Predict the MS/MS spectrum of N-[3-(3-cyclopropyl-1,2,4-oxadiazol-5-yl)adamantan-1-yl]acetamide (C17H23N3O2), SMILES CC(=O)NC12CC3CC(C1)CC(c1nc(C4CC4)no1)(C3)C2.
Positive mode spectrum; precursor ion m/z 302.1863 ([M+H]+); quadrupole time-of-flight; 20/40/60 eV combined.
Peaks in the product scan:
INTENSE, over 30%:
302.187 / 150.128 / 94.065 / 192.139
MODERATE, 5 to 30%:
93.070 / 243.150 / 136.076 / 77.039 / 133.101 / 91.054 / 105.070
FAINT, up to 5%:
108.081
CCS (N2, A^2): 175.6
